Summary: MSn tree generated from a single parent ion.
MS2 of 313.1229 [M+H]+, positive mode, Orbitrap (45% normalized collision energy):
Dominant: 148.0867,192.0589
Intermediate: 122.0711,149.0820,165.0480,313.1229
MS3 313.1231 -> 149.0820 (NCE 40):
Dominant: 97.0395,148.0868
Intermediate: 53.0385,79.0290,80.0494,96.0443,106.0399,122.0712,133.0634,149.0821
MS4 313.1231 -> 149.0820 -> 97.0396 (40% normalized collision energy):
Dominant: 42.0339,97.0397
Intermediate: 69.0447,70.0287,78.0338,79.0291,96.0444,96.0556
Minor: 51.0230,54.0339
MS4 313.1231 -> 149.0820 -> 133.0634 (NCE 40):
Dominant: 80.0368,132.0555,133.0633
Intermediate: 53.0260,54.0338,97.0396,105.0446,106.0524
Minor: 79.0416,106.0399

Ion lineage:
C15H17N6S+ -(C8H8N2S)-> C7H9N4+ -(H2N)-> C7H7N3+
1. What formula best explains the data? C15H16N6S
2. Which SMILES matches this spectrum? c1ccnc(N2CCN(c3ncnc4c(C)csc34)CC2)n1
3. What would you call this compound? 2-(4-{7-methylthieno[3,2-d]pyrimidin-4-yl}piperazin-1-yl)pyrimidine
